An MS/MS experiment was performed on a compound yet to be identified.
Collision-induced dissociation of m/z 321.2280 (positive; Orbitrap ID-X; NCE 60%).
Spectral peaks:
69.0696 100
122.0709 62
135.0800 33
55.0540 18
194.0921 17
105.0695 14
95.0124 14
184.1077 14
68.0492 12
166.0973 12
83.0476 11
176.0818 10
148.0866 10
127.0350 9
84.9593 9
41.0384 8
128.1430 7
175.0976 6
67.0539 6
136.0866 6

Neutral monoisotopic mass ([M+H]+): 321.2280 - 1.0073 = 320.2207 Da
My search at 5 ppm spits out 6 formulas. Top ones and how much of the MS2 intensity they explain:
C12H29ClN8 +1.1 ppm, 49%
C17H28N4O2 -1.6 ppm, 95%
C16H32O6 +2.6 ppm, 33%
C10H25FN10O +3.2 ppm, 43%
C10H28N10S -3.7 ppm, 51%
No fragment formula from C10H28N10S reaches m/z 135.0800, yet C17H28N4O2 explains it as C9H11O+.
The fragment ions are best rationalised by C17H28N4O2 (delta -1.6 ppm, RDBE 6).
Here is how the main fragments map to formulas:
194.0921 C9H12N3O2+, loss of C8H17N
176.0818 C9H10N3O+, loss of C8H19NO
166.0973 C8H12N3O+, loss of C9H17NO
135.0800 C9H11O+, loss of C8H18N4O
122.0709 C6H8N3+, loss of C11H21NO2
83.0476 C3H5N3+, loss of C14H24NO2
69.0696 C5H9+, loss of C12H20N4O2
68.0492 C4H6N+, loss of C13H23N3O2
55.0540 C4H7+, loss of C13H22N4O2
Fragment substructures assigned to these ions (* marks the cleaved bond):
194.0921 *C(=O)Cc1nc(C2CCOCC2)n[nH]1
166.0973 *Cc1nc(C2CCOCC2)n[nH]1
83.0476 *Cc1nc(*)n[nH]1
69.0696 *C1CCCC1
It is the C17H28N4O2 compound drawn as O=C(Cc1nc(C2CCOCC2)n[nH]1)NCCCC1CCCC1.
